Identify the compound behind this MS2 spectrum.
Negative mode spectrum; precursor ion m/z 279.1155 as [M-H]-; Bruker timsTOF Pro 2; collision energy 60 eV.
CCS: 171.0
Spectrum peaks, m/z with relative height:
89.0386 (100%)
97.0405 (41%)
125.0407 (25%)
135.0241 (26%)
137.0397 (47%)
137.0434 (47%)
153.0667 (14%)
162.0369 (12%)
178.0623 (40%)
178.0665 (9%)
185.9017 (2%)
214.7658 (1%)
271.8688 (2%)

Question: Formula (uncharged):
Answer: C14H17FN2O3
Question: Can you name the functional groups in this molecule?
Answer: alcohol, urea, benzene ring, furan, aryl fluoride
Question: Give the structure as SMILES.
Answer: C(C)(NC(=O)NCC(C)O)c1cc2cccc(F)c2o1
